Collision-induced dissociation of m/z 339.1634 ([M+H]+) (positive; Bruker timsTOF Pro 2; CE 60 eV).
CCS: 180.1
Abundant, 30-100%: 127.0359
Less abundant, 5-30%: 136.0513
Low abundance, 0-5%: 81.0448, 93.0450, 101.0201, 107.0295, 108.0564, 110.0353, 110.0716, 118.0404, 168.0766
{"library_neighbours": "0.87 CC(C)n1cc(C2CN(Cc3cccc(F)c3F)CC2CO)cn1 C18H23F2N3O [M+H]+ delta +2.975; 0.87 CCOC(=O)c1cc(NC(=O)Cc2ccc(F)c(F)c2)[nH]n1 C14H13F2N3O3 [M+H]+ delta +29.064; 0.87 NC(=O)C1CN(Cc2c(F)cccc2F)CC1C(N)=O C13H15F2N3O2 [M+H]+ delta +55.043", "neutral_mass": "338.1554", "formula": "C16H20F2N4O2", "fragments": "127.0359 C7H5F2+, 110.0353 C4H4N3O+, 107.0295 C7H4F+, 81.0448 C4H5N2+", "smiles": "c1cc(F)c(C(CC)NC(=O)Nc2ccn(CCOC)n2)cc1F"}
